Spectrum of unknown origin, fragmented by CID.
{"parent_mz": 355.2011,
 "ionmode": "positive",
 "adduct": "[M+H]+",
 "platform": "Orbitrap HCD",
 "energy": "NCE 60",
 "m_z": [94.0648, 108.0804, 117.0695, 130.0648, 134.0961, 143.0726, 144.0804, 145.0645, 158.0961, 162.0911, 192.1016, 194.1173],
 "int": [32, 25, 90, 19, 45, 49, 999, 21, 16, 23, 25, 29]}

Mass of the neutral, [M+H]+ basis: 355.2011 - 1.0073 = 354.1938 Da
5 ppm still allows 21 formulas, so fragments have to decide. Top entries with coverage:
C16H27ClN6O +0.9 ppm, 100%
C15H27N6O2P +1.4 ppm, 100%
C21H26N2O3 -1.5 ppm, 100%
C14H23FN8O2 +2.9 ppm, 100%
Tied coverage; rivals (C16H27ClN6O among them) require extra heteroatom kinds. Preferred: C21H26N2O3, -1.5 ppm, RDBE 10.
Explained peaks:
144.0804 C10H10N+, loss of C11H17NO3
143.0726 C10H9N+, loss of C11H18NO3
134.0961 C9H12N+, loss of C12H15NO3
117.0695 C9H9+, loss of C12H18N2O3
94.0648 C6H8N+, loss of C15H19NO3
For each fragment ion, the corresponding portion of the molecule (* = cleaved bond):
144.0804 *CCc1c(*)[nH]c2ccccc12
143.0726 *CCc1c(*)[nH]c2ccccc12
The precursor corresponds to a C21H26N2O3 species with structure COC(=O)C1C(O)CCC2CN3CCc4c([nH]c5ccccc45)C3CC21.
Classify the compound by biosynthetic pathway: Alkaloids > Tryptophan alkaloids
